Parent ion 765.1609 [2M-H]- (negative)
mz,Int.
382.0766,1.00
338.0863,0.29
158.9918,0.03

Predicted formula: C17H18FNO6S. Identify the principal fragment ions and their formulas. 382.0766 C17H17FNO6S-, 338.0863 C16H17FNO4S-. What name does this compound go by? 5-{[(3,4-dimethoxyphenyl)methyl](methyl)sulfamoyl}-2-fluorobenzoic acid. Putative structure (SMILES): COc1ccc(CN(C)S(=O)(=O)c2ccc(F)c(C(=O)O)c2)cc1OC. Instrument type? Bruker timsTOF Pro 2. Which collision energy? 20 eV. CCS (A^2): 266.4.
